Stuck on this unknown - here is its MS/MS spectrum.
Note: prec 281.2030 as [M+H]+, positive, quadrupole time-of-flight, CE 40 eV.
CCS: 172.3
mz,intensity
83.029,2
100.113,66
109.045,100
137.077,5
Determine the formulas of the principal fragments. 137.077 C9H10F+; 109.045 C7H6F+; 100.113 C6H14N+
Which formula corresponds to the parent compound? C16H25FN2O
Moieties: amide; secondary amine; benzene ring; aryl fluoride
Identify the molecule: (2S)-N-[(1S)-1-(4-fluorophenyl)propyl]-4-methyl-2-(methylamino)pentanamide
In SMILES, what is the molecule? CCC(NC(=O)C(CC(C)C)NC)c1ccc(F)cc1
